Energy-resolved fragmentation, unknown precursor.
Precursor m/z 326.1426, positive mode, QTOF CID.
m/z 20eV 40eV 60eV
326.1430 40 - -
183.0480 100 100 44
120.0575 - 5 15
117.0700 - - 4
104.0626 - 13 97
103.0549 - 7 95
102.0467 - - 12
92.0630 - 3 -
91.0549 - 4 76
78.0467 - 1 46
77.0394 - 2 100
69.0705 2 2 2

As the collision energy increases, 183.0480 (C9H11O2S+) gives way to 77.0394 (C6H5+) as the dominant ion.
{"adduct": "[M+H]+", "fragments": "183.0480 C9H11O2S+; 120.0575 C8H8O+; 104.0626 C8H8+; 103.0549 C8H7+; 102.0467 C8H6+; 91.0549 C7H7+; 78.0467 C6H6+; 77.0394 C6H5+", "formula": "C16H23NO4S", "smiles": "c1(S(C)(=O)=O)cc(CNC(=O)C2(C(C)C)COC2)ccc1C", "name": "N-[(3-methanesulfonyl-4-methylphenyl)methyl]-3-(propan-2-yl)oxetane-3-carboxamide"}
